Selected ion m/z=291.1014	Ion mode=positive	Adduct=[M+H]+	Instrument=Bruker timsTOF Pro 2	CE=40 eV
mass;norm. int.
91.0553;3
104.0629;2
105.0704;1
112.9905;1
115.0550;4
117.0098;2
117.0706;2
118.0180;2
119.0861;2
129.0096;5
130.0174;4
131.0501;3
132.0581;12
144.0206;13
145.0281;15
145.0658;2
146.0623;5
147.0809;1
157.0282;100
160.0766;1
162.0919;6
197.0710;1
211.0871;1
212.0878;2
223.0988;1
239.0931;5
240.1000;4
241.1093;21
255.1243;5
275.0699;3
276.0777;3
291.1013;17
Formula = C14H15ClN4O
Smiles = COc1cccc2c1CCN(c1ncnc(N)c1Cl)C2
